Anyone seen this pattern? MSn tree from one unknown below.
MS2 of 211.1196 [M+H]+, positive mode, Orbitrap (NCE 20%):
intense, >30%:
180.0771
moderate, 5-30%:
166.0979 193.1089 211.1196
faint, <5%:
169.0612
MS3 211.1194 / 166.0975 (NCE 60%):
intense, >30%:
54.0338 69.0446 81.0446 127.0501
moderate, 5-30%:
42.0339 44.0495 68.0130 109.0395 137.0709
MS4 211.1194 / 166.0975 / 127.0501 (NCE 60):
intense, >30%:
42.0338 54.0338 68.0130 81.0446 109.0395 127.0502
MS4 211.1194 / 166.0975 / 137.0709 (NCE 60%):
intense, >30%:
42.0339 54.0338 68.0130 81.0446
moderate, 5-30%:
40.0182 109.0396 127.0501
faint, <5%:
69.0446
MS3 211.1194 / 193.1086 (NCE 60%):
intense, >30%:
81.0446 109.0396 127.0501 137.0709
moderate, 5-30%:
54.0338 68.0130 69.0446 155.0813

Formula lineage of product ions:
C9H15N4O2+, minus CH3NO gives C8H12N3O+, minus CH3N gives C7H9N2O+
C9H15N4O2+, minus H2O gives C9H13N4O+
1. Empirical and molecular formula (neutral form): C9H14N4O2
2. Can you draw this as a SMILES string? CCn1cnc(C(=O)NC)c1C(=O)NC
3. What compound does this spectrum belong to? Etimizol
